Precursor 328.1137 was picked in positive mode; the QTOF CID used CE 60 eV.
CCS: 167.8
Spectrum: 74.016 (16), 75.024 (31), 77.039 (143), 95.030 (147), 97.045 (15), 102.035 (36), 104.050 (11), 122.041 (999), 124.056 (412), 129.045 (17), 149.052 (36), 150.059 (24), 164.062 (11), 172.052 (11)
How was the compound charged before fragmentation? [M+H]+. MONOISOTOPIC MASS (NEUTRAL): 327.1053. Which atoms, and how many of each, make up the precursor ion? C14H19FN3O3S+. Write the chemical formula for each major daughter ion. 124.056 C7H7FN+, 122.041 C7H5FN+, 95.030 C6H4F+. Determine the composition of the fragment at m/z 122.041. C7H5FN+. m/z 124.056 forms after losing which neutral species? C7H12N2O3S. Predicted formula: C14H18FN3O3S. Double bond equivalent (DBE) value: 7. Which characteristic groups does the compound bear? aniline nitrogen, sulfonamide, benzene ring, aryl fluoride. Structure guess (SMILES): CC(C)(C)c1nc(CN(c2ccccc2F)S(C)(=O)=O)no1.
